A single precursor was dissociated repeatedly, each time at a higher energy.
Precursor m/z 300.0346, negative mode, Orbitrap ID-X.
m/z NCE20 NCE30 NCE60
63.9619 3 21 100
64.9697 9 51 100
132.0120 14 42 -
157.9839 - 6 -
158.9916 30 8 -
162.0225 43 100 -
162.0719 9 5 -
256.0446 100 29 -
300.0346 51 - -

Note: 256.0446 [C11H11FNO3S-] is the top peak at low CE, replaced by 63.9619 [O2S-] once the energy is high.
1. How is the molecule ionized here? [M-H]-
2. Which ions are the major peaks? 256.0446 C11H11FNO3S-, 162.0225 C5H8NO3S-, 158.9916 C6H4FO2S-, 132.0120 C4H6NO2S-, 64.9697 HO2S-, 63.9619 O2S-
3. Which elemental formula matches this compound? C12H12FNO5S
4. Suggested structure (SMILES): O=C(O)c1cc(F)cc(S(=O)(=O)N2CCOC3CC32)c1
